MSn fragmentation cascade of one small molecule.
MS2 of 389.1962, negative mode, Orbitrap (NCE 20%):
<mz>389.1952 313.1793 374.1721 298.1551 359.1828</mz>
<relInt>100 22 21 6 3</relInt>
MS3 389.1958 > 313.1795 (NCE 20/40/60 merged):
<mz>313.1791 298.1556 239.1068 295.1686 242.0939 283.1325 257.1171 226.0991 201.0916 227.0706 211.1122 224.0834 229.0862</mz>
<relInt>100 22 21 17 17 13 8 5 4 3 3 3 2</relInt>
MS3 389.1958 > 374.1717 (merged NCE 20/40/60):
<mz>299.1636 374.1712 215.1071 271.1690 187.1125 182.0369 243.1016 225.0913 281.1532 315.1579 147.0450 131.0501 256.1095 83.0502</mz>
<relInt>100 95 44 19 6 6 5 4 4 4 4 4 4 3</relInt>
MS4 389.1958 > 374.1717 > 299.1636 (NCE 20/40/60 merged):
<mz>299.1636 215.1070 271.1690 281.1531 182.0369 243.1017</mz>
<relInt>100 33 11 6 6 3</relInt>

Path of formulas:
C22H29O6- -(C2H4O3)-> C20H25O3-
C22H29O6- -(CH3)-> C21H26O6- -(C2H3O3)-> C19H23O3-
Question: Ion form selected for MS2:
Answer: [M-H]-
Question: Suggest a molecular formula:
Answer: C22H30O6
Question: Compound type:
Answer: Lipids and lipid-like molecules > Prenol lipids > Terpene lactones
Question: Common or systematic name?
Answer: 11,12-Dihydroxy-7,14-dimethoxy-8,11,13-abietatrien-20,6-olide
Question: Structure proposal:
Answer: COc1c(C(C)C)c(O)c(O)c2c1C(OC)C1OC(=O)C23CCCC(C)(C)C13
Question: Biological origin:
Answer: Salvia rosmarinus, Salvia officinalis
